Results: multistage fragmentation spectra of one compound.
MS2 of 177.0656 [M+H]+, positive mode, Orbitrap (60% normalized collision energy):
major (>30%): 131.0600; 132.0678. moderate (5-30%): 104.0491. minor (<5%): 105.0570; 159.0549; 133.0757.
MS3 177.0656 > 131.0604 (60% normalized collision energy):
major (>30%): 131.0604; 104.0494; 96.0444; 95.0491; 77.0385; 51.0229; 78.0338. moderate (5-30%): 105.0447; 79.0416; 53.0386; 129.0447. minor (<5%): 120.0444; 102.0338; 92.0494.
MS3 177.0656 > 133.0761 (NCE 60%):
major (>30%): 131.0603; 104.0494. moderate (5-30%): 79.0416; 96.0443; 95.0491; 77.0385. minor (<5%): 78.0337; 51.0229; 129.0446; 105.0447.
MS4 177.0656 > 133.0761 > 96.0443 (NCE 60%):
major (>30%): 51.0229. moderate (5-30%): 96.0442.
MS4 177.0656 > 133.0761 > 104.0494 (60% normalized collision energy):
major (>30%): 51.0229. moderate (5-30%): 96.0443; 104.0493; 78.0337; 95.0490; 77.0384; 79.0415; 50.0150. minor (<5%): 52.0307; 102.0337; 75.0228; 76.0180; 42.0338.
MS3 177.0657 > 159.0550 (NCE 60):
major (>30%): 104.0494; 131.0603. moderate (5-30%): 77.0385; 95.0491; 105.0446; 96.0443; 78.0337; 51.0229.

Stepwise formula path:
C9H9N2O2+ -(CH2O2)-> C8H7N2+
C9H9N2O2+ -(CO2)-> C8H9N2+ -(CH3N)-> C7H6N+
C9H9N2O2+ -(H2O)-> C9H7N2O+
Suggest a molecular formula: C9H8N2O2
SMILES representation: c1[nH]c2cnccc2c1CC(=O)O
